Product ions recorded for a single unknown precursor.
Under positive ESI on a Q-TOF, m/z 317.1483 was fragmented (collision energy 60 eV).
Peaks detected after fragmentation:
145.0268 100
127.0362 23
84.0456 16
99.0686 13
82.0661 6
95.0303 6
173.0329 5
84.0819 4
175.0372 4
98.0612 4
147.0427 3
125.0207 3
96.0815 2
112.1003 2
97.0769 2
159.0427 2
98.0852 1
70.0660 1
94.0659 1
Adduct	[M+H]+
Neutral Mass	316.1399
Precursor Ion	C15H20F3N2O2+
Fragments	145.0268 C7H4F3+; 99.0686 C5H9NO+; 84.0456 C4H6NO+
Formula	C15H19F3N2O2
Rdbe	6
Groups	amide, secondary amine, benzene ring, piperazine, trifluoromethyl
Smiles	CC1CN(C(=O)COc2ccc(C(F)(F)F)cc2)CC(C)N1
